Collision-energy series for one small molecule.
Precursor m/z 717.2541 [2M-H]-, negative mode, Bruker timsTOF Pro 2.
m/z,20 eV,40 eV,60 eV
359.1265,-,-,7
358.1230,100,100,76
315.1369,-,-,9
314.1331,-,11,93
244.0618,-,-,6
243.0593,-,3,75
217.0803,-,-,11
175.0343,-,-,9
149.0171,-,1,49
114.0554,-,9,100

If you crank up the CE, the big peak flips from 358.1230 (C18H20N3O3S-) to 114.0554 (C5H8NO2-).
Q: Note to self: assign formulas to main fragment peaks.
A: 358.1230 C18H20N3O3S-; 314.1331 C17H20N3OS-; 217.0803 C12H13N2S-; 149.0171 C7H5N2S-; 114.0554 C5H8NO2-
Q: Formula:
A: C18H21N3O3S
Q: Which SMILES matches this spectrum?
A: O=C(O)C1CCCN1C(=O)C1CCN(c2nc3ccccc3s2)CC1
Q: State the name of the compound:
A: (2R)-1-[1-(1,3-benzothiazol-2-yl)piperidine-4-carbonyl]pyrrolidine-2-carboxylic acid
